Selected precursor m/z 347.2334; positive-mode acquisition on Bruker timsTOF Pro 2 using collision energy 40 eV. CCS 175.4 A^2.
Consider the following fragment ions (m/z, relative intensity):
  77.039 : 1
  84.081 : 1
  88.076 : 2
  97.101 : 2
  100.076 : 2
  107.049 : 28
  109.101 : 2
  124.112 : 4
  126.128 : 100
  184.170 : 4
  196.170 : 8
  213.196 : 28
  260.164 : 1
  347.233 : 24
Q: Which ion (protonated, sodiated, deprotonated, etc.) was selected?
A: [M+H]+
Q: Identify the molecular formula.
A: C20H30N2O3
Q: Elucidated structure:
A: O=C(Cc1cccc(O)c1)N1CCC(CCCN2CCOCC2)CC1
